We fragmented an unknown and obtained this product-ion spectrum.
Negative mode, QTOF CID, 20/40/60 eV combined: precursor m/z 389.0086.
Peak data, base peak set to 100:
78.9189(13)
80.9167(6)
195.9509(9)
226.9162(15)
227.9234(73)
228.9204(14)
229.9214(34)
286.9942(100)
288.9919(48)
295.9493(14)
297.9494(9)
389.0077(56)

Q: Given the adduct [M-H]-, what is the neutral mass? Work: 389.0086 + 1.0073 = 390.0159 Da.
Allowing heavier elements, C16H15BrN4OS fits at +2.3 ppm (RDBE 11).
MS2 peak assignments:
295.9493 C10H7BrN3OS-, loss of C6H7N
227.9234 C6H3BrN3S-, loss of C10H11NO
195.9509 C6H3BrN3-, loss of C10H11NOS
78.9189 Br-, loss of C16H14N4OS; bromide
Match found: C16H15BrN4OS / CCC(Sc1nc2cc(Br)cnc2[nH]1)C(=O)Nc1ccccc1
